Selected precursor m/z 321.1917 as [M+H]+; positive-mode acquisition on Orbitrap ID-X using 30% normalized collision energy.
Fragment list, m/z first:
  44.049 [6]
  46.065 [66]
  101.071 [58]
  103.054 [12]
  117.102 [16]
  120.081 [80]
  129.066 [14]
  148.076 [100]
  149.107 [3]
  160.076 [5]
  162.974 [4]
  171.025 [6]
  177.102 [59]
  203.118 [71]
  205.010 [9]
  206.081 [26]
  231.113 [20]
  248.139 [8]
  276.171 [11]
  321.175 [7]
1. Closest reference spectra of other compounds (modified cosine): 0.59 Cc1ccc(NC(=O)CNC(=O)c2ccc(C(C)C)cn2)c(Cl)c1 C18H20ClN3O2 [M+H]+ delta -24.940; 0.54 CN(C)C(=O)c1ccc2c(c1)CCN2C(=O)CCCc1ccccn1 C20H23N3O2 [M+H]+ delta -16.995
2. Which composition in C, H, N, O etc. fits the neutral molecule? C16H24N4O3
3. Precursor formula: C16H25N4O3+
4. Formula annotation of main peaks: 231.113 C13H15N2O2+, 203.118 C12H15N2O+, 177.102 C10H13N2O+, 148.076 C9H10NO+, 120.081 C8H10N+, 117.102 C5H13N2O+, 101.071 C4H9N2O+, 46.065 C2H8N+
5. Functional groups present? amide, secondary amine, benzene ring
6. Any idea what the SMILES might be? CC(NC(=O)CNC(C)(C(N)=O)c1ccccc1)C(=O)N(C)C
